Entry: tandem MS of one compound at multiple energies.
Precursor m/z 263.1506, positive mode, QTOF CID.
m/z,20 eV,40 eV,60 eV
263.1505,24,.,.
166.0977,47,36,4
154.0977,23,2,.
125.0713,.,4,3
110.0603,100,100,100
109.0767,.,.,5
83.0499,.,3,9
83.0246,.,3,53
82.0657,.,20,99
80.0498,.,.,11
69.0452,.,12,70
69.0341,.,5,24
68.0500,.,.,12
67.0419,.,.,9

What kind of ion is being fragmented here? [M+H]+
Peak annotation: 166.0977 C8H12N3O+, 154.0977 C7H12N3O+, 110.0603 C6H8NO+, 83.0246 C3H3N2O+, 82.0657 C5H8N+, 80.0498 C5H6N+, 69.0452 C3H5N2+, 68.0500 C4H6N+
Which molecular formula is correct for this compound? C13H18N4O2
Resolved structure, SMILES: C1CN(Cc2nc(C)c(C)o2)CC1c1nc(C)no1
